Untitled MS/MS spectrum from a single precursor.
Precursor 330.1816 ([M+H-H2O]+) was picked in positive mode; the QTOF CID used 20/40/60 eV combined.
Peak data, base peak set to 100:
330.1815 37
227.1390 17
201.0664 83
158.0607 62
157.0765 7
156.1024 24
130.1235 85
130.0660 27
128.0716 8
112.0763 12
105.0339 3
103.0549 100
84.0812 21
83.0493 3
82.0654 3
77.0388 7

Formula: C18H25N3O4
Groups: amide, lactam, methoxy, aniline nitrogen, benzene ring, piperidine, morpholine
Smiles: COc1ccccc1N1CCC(NC(=O)CN2CCOCC2=O)CC1
